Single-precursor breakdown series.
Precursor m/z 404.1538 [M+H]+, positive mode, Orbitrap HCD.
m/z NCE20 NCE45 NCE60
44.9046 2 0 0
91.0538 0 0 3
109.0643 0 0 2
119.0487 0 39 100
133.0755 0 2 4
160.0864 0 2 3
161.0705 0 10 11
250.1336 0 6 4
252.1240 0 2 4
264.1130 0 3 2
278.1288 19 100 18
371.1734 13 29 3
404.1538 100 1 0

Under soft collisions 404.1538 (C22H22N5OS+) leads; under hard collisions 119.0487 (C8H7O+) leads.
fragments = 278.1288 C17H16N3O+; 119.0487 C8H7O+
formula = C22H21N5OS
smiles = Cc1ccc(C(=O)Nc2ccc3c(c2)nc(CSc2nccc(C)n2)n3C)cc1
